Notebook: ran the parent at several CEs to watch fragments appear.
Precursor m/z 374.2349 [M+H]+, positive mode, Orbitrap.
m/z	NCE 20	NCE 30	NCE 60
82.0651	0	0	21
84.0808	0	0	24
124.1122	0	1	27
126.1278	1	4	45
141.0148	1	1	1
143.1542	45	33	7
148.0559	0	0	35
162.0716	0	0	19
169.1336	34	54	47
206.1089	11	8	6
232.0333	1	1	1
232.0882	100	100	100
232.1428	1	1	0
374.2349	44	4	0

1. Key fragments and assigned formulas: 232.0882 C12H11FN3O+, 206.1089 C11H13FN3+, 169.1336 C9H17N2O+, 143.1542 C8H19N2+, 126.1278 C8H16N+, 124.1122 C8H14N+, 84.0808 C5H10N+, 82.0651 C5H8N+
2. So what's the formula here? C20H28FN5O
3. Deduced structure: CCCN1CCC(CNC(=O)NCc2ccc(-n3ccnc3C)c(F)c2)C1
